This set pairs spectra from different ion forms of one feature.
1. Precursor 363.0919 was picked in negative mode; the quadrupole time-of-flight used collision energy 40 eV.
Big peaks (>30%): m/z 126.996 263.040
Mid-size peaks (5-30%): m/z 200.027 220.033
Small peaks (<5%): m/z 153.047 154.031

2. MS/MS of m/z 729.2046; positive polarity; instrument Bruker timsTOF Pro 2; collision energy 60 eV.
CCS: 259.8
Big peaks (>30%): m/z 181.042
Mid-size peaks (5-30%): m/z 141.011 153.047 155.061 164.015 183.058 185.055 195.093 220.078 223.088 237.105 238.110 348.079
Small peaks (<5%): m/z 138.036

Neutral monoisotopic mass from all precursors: 364.0992 from 363.0919 as [M-H]-, 364.0987 from 729.2046 as [2M+H]+.
1. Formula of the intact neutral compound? C18H18ClFN2O3
2. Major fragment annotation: from the [M-H]- precursor, 153.047 C7H6FN2O-; 126.996 C6H4ClO-
3. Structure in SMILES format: CC(C)C(Oc1ccc(Cl)cc1)C(=O)Nc1ccc(F)c(C(N)=O)c1
